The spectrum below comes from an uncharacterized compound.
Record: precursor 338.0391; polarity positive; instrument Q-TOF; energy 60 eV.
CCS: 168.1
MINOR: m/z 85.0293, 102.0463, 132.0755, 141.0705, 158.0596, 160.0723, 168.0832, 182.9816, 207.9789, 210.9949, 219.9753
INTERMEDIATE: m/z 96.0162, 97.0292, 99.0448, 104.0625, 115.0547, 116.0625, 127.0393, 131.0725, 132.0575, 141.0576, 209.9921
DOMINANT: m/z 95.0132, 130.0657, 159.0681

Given [M+H]+, one obtains M = 338.0391 - 1.0073 = 337.0318 Da.
The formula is C15H16BrNO3 (+1.4 ppm, RDBE 8).
Candidate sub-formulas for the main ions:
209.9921 C9H9BrN+, loss of C6H8O3
159.0681 C10H9NO+, loss of C5H8BrO2
141.0576 C10H7N+, loss of C5H10BrO3
130.0657 C9H8N+, loss of C6H9BrO3
127.0393 C6H7O3+, loss of C9H10BrN
116.0625 C9H8+, loss of C6H9BrNO3
104.0625 C8H8+, loss of C7H9BrNO3
99.0448 C5H7O2+, loss of C10H10BrNO
95.0132 C5H3O2+, loss of C10H14BrNO
Annotated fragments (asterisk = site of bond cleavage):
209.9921 *N1CCc2ccc(Br)cc2C1
159.0681 *C(=O)N1CCc2ccc(*)cc2C1
130.0657 *c1ccc2c(c1)CN(*)CC2
127.0393 *C(=O)C1(C(=O)OC)CC1
Everything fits c1c(Br)ccc2c1CN(C(=O)C1(C(=O)OC)CC1)CC2, a C15H16BrNO3 molecule.
